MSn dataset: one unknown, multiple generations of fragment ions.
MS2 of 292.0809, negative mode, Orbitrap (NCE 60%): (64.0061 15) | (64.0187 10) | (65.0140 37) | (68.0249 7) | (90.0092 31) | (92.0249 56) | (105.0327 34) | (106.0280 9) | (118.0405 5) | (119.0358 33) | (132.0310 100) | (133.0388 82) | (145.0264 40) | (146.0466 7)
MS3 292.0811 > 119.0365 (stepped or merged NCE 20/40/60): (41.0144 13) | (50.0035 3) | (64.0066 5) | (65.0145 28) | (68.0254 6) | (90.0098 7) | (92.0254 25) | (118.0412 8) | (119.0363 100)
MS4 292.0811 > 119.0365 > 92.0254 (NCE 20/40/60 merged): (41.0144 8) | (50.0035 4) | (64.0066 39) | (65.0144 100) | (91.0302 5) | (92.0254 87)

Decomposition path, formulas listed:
C13H9F3N5- -(C8H6F3N)-> C5H3N4- -(CHN)-> C4H2N3-
{"adduct": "[M-H]-", "formula": "C13H10F3N5", "smiles": "FC(F)(F)c1cccc(CNc2ncnc3[nH]ncc23)c1"}
